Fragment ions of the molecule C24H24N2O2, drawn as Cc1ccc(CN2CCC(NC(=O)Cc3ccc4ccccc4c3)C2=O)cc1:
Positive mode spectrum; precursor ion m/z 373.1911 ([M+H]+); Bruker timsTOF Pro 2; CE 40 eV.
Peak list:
strong (>30%): 105.070 [C8H9+]
medium (5-30%): 141.070 [C11H9+] 205.134 [C12H17N2O+]
weak (<5%): 134.097 [C9H12N+]
Collision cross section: 197.8
